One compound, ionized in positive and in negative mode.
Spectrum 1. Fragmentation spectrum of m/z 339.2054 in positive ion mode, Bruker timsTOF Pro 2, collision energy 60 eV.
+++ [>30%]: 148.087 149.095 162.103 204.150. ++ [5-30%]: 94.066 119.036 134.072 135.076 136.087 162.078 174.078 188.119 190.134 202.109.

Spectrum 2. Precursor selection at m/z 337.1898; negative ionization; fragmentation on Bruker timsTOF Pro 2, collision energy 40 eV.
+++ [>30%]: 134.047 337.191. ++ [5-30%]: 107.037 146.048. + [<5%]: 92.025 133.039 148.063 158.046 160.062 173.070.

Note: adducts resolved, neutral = 338.1981 from 339.2054 as [M+H]+, 338.1971 from 337.1898 as [M-H]-.
Formula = C17H22N8
Fragments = from the [M+H]+ precursor, 204.150 C12H18N3+; 162.103 C9H12N3+; 149.095 C8H11N3+; 148.087 C8H10N3+; 134.072 C7H8N3+
Smiles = c1nc(N2CCCC(c3nnc4n3CCCCC4)C2)c2[nH]cnc2n1
Name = 6-(3-{5H,6H,7H,8H,9H-[1,2,4]triazolo[4,3-a]azepin-3-yl}piperidin-1-yl)-7H-purine
